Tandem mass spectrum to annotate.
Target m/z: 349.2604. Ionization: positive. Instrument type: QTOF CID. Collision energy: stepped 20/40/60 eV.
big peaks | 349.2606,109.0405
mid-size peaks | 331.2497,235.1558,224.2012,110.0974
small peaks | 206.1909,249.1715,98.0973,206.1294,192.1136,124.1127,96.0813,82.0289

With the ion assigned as [M+H]+, the free molecule has mass 349.2604 - 1.0073 = 348.2531.
Accurate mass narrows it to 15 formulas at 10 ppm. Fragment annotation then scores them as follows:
C19H32N4O2 +1.7 ppm, 100%
C17H37N2O3P -3.0 ppm, 35%
C14H33ClN8 +4.2 ppm, 74%
C12H29FN10O +6.1 ppm, 36%
C15H28N10 +9.4 ppm, 28%
In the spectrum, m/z 331.2497 is attributed to C19H31N4O+ from C19H32N4O2, which C14H33ClN8 cannot reproduce.
Formula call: C19H32N4O2 | +1.7 ppm | RDBE 6
Reading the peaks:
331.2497 C19H31N4O+, loss of water (H2O)
249.1715 C13H21N4O+, loss of C6H12O
235.1558 C12H19N4O+, loss of C7H14O
224.2012 C14H26NO+, loss of C5H7N3O
206.1909 C14H24N+, loss of C5H9N3O2
110.0974 C7H12N+, loss of C12H21N3O2
109.0405 C5H5N2O+, loss of C14H28N2O
98.0973 C6H12N+, loss of C13H21N3O2
The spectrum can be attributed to N-{[1-(2-cyclohexyl-2-hydroxyethyl)piperidin-4-yl]methyl}-1-methyl-1H-pyrazole-4-carboxamide, C19H32N4O2, Cn1cc(C(=O)NCC2CCN(CC(O)C3CCCCC3)CC2)cn1.
